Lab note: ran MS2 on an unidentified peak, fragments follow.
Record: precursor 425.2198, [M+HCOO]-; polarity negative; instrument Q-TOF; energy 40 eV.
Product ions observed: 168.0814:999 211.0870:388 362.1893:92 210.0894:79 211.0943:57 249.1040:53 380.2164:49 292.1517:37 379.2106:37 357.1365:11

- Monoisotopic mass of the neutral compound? 380.2212
- Which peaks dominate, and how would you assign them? 379.2106 C22H27N4O2-, 362.1893 C22H24N3O2-, 249.1040 C16H13N2O-, 211.0870 C13H11N2O-, 168.0814 C12H10N-
- Provide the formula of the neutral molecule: C22H28N4O2
- Structure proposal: C(CN)C(=O)NCC1CCCCN1C(=O)c1cncc(-c2ccc(C)cc2)c1
